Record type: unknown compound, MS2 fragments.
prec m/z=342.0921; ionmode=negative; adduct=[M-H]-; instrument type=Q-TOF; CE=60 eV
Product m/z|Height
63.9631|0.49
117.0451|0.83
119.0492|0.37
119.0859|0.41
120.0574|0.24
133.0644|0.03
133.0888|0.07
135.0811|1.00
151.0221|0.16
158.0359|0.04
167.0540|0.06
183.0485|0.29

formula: C17H17N3O3S
groups: aniline nitrogen; sulfonamide; benzene ring; pyridine
smiles: CC(C)c1cccc(S(=O)(=O)Nc2cc(-c3cccnc3)on2)c1
